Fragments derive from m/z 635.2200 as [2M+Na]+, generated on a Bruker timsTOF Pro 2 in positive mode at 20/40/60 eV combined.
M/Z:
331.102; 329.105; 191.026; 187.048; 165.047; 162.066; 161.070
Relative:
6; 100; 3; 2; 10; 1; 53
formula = C14H18N4O2S
fragments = 165.047 C6H10N2NaS+, 161.070 C7H10N2NaO+
groups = methoxy; urea; pyridine; thiazole
smiles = O(C)c1ccc(C)nc1NC(=O)NCc1csc(CC)n1
